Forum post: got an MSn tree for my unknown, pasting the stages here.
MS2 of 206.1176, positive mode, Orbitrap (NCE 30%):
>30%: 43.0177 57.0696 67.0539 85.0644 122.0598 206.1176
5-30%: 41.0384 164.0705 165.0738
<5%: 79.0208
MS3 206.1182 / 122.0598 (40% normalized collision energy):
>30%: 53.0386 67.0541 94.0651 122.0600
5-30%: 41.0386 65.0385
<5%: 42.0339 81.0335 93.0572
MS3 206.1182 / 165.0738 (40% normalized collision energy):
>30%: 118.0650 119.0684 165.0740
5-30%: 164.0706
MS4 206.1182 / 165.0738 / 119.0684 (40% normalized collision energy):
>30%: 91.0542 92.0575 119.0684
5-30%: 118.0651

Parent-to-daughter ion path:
C12H16NO2+, minus C5H8O gives C7H8NO+
Question: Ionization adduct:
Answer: [M+H-H2O]+
Question: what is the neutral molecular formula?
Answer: C12H17NO3
Question: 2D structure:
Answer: Cc1cc(C(=O)O)c(C)n1C1CCCOC1
